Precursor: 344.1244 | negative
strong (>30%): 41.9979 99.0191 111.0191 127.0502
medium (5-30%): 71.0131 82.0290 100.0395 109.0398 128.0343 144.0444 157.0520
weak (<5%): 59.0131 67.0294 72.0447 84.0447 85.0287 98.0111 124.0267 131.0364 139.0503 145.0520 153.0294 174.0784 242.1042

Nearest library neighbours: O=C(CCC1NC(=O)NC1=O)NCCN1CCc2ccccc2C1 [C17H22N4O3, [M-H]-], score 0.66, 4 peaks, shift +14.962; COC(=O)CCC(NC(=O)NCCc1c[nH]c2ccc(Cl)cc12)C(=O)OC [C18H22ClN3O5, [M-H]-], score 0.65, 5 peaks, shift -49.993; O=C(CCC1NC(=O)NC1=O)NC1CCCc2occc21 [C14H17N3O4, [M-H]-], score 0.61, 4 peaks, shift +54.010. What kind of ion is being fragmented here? [M-H]-. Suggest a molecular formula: C17H19N3O5. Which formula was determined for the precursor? C17H18N3O5-. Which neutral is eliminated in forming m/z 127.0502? C12H11NO3. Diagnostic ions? 59.0131 = acetate or sugar cross-ring ion, 41.9979 = cyanate. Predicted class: Organoheterocyclic compounds > Azolidines. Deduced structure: COc1ccc2[nH]cc(CCN3C(=O)NC(CCC(=O)O)C3=O)c2c1. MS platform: Orbitrap ID-X. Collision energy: NCE 60%.
